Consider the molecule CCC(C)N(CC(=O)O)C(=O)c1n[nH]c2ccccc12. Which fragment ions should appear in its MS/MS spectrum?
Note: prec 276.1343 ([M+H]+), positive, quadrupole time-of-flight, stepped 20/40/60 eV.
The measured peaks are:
[picco 89.0393: 29 / picco 90.0347: 148 / picco 117.0456: 83 "C7H5N2+" / picco 132.1027: 24 "C6H14NO2+" / picco 145.0405: 1000 "C8H5N2O+" / picco 163.0512: 26 / picco 174.0667: 97 "C9H8N3O+" / picco 202.0618: 34 "C10H8N3O2+" / picco 220.0721: 111 "C10H10N3O3+"]
CCS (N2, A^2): 161.3
